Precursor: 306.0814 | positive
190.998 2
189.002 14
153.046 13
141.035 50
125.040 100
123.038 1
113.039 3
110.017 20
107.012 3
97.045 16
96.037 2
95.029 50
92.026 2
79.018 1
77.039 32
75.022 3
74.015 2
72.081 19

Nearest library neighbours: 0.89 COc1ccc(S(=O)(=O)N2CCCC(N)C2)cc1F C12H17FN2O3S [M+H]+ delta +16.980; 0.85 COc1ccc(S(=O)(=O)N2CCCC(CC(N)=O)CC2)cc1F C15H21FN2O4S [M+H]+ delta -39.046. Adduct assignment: [M+H]+. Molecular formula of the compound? C12H16FNO5S. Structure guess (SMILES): S(=O)(=O)(c1ccc(OC)c(F)c1)N(CCC)CC(=O)O. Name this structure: 2-(N-propyl-3-fluoro-4-methoxybenzenesulfonamido)acetic acid. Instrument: Bruker timsTOF Pro 2. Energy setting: 40 eV. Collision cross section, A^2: 160.9.
